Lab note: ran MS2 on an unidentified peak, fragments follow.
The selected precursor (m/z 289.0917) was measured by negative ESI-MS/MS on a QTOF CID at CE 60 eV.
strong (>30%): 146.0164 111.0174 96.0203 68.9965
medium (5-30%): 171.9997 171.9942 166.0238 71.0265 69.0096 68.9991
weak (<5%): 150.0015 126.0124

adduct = [M-H]-
neutral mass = 290.0991
formula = C11H13F3N4O2
groups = urea, trifluoromethyl
smiles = CC1(NC(=O)NCc2nc(C(F)(F)F)no2)CC=CC1
